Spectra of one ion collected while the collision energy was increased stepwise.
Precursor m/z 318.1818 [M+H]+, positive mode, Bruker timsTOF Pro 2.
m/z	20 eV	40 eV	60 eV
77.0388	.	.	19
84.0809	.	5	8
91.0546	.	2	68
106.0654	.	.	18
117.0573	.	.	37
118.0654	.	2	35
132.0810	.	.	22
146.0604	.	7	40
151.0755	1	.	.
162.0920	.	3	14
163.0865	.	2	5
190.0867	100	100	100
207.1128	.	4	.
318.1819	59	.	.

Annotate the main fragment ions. 190.0867 C11H12NO2+; 162.0920 C10H12NO+; 146.0604 C9H8NO+; 132.0810 C9H10N+; 118.0654 C8H8N+; 117.0573 C8H7N+; 106.0654 C7H8N+; 77.0388 C6H5+. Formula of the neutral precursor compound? C17H23N3O3. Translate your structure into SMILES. O=C(NC1CCCCNC1=O)c1ccc(N2CCOCC2)cc1.
